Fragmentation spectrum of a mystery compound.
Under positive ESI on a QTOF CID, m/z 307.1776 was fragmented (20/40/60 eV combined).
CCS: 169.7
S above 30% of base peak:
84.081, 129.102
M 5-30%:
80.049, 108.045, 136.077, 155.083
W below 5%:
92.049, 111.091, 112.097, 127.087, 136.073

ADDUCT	[M+H]+
NEUTRAL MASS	306.1692
PRECURSOR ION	C15H23N4O3+
FRAGMENTS	155.083 C7H11N2O2+, 136.077 C8H10NO+, 129.102 C6H13N2O+, 108.045 C6H6NO+, 84.081 C5H10N+, 80.049 C5H6N+
FORMULA	C15H22N4O3
RDBE	7
GROUPS	lactam; urea; pyridine
SMILES	CCOc1ncccc1CNC(=O)NC1CCCCNC1=O
